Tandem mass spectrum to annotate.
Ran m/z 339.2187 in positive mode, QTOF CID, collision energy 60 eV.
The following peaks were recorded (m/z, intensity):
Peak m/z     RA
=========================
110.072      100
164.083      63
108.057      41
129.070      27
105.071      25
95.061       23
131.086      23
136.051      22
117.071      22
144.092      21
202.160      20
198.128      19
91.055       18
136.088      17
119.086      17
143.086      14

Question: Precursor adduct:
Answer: [M+H]+
Question: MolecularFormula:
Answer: C20H26N4O
Question: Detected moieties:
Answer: lactam; tertiary amine; benzene ring; pyrazole
Question: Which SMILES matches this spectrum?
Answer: CC(C)c1cccc2c1CCN(C1CCN(c3cnn(C)c3)C1=O)C2
